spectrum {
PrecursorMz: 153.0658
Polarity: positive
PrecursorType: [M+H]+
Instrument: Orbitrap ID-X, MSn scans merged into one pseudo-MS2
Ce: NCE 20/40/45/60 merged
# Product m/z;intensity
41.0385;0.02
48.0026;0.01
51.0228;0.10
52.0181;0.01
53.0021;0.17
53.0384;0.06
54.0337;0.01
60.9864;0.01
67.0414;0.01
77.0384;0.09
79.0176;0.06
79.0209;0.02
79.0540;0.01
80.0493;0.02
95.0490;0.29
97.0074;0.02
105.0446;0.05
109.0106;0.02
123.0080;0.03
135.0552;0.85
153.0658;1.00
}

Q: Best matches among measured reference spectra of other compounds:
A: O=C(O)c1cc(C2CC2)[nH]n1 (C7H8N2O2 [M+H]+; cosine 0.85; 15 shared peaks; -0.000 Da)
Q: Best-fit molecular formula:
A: C7H8N2O2
Q: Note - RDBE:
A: 5
Q: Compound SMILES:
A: O=C(O)c1cc2n(n1)CCC2
